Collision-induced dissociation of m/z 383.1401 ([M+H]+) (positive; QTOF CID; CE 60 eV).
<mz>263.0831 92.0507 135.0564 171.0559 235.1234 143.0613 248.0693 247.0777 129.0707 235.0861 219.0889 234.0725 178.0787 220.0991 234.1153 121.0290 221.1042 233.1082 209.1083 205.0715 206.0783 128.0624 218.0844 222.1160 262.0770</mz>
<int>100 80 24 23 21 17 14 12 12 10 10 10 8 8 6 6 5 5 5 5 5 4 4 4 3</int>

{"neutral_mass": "382.1317", "formula": "C24H18N2O3", "rdbe": "17", "smiles": "Cc1ccc(C2c3c(oc4ccccc4c3=O)C(=O)N2c2ccc(C)cn2)cc1", "name": "1-(4-methylphenyl)-2-(5-methylpyridin-2-yl)-1H,2H,3H,9H-chromeno[2,3-c]pyrrole-3,9-dione"}
